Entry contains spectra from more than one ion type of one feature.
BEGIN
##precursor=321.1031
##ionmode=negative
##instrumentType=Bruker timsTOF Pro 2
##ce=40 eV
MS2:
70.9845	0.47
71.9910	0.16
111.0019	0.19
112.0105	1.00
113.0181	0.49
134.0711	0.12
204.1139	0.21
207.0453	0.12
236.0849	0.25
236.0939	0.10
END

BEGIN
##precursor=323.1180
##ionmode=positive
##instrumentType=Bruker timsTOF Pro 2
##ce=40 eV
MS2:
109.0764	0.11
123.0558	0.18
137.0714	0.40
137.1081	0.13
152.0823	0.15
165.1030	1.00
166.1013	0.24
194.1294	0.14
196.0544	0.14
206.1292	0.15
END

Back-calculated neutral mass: 322.1104 from 321.1031 as [M-H]-, 322.1107 from 323.1180 as [M+H]+.
FORMULA	C14H18N4O3S
FRAGMENTS	from the [M+H]+ precursor, 194.1294 C10H16N3O+, 165.1030 C9H13N2O+, 152.0823 C7H10N3O+, 137.0714 C7H9N2O+, 123.0558 C6H7N2O+
SMILES	CCn1cc(C(=O)NCc2nc(C(=O)O)cs2)c(C(C)C)n1
